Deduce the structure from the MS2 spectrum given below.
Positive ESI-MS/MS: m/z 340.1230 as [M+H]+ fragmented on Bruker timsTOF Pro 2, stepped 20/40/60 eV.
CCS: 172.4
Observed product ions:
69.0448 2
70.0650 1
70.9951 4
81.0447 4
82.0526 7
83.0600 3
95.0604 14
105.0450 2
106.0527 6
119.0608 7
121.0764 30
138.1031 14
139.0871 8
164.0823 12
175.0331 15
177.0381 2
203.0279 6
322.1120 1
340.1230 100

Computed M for [M+H]+: 340.1230 - 1.0073 = 339.1157
10 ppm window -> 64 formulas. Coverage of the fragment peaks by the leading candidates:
C11H16F3N5O4 +0.8 ppm, 100%
C17H17N5OS +1.0 ppm, 100%
C14H15F2N5O3 +4.2 ppm, 100%
C17H17N5OS or C11H16F3N5O4? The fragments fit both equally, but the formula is C17H17N5OS (+1.0 ppm, RDBE 12).
Fragment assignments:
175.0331 C9H7N2S+, loss of C8H11N3O
164.0823 C8H10N3O+, loss of C9H8N2S
138.1031 C7H12N3+, loss of C10H6N2OS
121.0764 C7H9N2+, loss of C10H9N3OS
95.0604 C5H7N2+, loss of C12H11N3OS
Suggested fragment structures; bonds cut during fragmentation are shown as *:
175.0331 *Cc1csc(-c2cccnc2)n1
164.0823 *C(=O)NC1CCc2nccn2C1
138.1031 *NC1CCc2nccn2C1
121.0764 *C1CCc2nccn2C1
All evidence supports C17H17N5OS with the connectivity O=C(Cc1csc(-c2cccnc2)n1)NC1CCc2nccn2C1.
